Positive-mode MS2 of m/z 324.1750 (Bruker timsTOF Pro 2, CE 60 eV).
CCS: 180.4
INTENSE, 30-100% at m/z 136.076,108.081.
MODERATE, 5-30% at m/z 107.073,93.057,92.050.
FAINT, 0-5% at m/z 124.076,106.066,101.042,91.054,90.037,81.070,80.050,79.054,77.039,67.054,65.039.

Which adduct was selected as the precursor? [M+H]+
So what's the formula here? C16H25N3O2S
Connectivity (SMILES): c1(C)cc(C)[nH]c(=O)c1CNC(=O)N1CCSC(C(C)C)C1
